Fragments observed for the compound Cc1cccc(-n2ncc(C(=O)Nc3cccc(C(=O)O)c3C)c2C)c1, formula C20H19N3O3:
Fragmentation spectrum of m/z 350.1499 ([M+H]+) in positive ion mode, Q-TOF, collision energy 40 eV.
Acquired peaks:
strong (>30%): 199.0871 [C12H11N2O+]
medium (5-30%): 132.0813 173.1078 [C11H13N2+]
weak (<5%): 91.0546 [C7H7+] 171.0918 [C11H11N2+] 130.0653 106.0654 [C7H8N+]
CCS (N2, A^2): 190.2
